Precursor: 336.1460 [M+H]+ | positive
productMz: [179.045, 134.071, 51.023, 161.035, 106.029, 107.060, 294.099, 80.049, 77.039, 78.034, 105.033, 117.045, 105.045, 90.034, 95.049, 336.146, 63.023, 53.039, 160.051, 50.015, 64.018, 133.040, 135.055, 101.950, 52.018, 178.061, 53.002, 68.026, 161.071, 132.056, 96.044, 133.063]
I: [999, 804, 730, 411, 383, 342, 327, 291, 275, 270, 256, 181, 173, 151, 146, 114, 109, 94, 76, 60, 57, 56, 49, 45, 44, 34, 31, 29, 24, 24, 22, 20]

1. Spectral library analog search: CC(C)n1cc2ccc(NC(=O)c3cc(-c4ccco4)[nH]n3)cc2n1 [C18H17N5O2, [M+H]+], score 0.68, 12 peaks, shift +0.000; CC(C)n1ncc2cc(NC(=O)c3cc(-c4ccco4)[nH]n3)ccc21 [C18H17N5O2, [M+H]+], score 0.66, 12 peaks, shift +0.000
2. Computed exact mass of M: 335.1382
3. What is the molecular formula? C18H17N5O2
4. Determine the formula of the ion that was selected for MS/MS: C18H18N5O2+
5. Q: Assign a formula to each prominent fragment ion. 294.099 C15H12N5O2+, 161.035 C8H5N2O2+, 134.071 C7H8N3+, 117.045 C7H5N2+, 107.060 C6H7N2+, 105.045 C6H5N2+, 77.039 C6H5+, 51.023 C4H3+
6. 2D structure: CC(C)n1ncc2ccc(NC(=O)c3cc(-c4ccco4)[nH]n3)cc21
7. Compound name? 5-(furan-2-yl)-N-[1-(propan-2-yl)-1H-indazol-6-yl]-1H-pyrazole-3-carboxamide
8. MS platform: Orbitrap ID-X, MSn scans merged into one pseudo-MS2
9. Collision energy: merged NCE 20/30/40/60
